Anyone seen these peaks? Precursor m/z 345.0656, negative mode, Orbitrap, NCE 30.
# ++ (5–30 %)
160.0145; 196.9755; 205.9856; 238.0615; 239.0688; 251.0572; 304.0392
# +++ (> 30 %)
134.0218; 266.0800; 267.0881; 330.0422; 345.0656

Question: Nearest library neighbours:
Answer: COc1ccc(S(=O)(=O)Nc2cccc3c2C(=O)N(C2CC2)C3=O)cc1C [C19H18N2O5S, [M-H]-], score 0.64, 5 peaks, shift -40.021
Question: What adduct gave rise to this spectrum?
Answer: [M-H]-
Question: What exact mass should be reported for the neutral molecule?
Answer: 346.0736
Question: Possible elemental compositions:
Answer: C15H14N4O4S (-2.0 ppm), C11H17ClF2N2O6 (-4.2 ppm), C8H20ClN6O3PS (-4.3 ppm), C11H16F2O10 (+5.0 ppm); 55 CHNOPSFCl formulas within 5 ppm
Question: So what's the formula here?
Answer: C15H14N4O4S
Question: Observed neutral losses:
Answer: CH3 (a methyl radical) to 330.0422
Question: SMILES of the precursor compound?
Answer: Cc1noc2ncc(NC(=O)c3cccc(NS(C)(=O)=O)c3)cc12
